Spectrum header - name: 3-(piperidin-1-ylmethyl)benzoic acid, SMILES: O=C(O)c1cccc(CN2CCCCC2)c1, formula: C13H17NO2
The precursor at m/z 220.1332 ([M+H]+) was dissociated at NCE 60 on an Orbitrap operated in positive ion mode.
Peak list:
135.044	999	C8H7O2+
117.034	32	C8H5O+
107.049	192	C7H7O+
95.049	164	C6H7O+
91.054	82	C7H7+
89.039	68	C7H5+
84.081	84	C5H10N+
79.054	240	C6H7+
77.039	36	C6H5+
70.065	98	C4H8N+
65.039	34	C5H5+
56.049	26	C3H6N+
